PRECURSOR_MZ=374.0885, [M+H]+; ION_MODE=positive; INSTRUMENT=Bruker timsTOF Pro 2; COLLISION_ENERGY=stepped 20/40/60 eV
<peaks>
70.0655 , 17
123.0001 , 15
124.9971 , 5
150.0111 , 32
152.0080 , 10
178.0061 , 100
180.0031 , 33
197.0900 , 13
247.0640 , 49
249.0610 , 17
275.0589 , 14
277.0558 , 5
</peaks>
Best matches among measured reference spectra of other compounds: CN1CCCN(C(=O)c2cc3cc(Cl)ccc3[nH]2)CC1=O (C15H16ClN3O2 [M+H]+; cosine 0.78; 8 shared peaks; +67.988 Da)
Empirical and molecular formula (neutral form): C16H15ClF3N3O2
Formula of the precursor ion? C16H16ClF3N3O2+
Q: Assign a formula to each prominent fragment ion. 275.0589 C14H12ClN2O2+, 70.0655 C4H8N+
SMILES: O=C(NCC(F)(F)F)C1CCCN1C(=O)c1[nH]c2ccccc2c1Cl
Compound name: 1-(3-chloro-1H-indole-2-carbonyl)-N-(2,2,2-trifluoroethyl)pyrrolidine-2-carboxamide
